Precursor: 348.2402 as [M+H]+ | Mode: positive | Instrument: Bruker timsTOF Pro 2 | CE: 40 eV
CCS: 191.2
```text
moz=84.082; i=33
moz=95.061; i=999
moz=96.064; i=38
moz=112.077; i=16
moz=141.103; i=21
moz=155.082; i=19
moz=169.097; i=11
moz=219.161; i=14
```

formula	C18H29N5O2
fragments	95.061 C5H7N2+, 84.082 C5H10N+
diagnostic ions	84.082 = tetrahydropyridinium (piperidine type)
smiles	CN(Cc1cnn(C)c1)C(=O)C1CCCN(C(=O)NC2CCCC2)C1
